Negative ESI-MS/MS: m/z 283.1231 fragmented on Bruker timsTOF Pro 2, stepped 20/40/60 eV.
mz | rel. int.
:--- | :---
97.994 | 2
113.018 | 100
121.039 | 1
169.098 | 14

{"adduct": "[M-H]-", "formula": "C12H20N4O2S", "precursor_ion": "C12H19N4O2S-", "fragments": "169.098 C8H13N2O2-, 113.018 C4H5N2S-", "smiles": "Cc1csc(NC(=O)NCC2(O)CCN(C)CC2)n1"}
